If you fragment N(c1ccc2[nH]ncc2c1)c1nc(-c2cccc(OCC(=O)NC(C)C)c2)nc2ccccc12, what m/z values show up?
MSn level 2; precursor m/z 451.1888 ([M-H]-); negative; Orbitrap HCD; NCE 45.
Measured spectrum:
pico 324.1115 intens. 4
pico 350.1037 intens. 15 (C21H12N5O-)
pico 351.1108 intens. 100
pico 352.1186 intens. 17
pico 392.1138 intens. 4 (C23H14N5O2-)
pico 393.1815 intens. 5 (C24H21N6-)
pico 451.1873 intens. 5 (C26H23N6O2-)
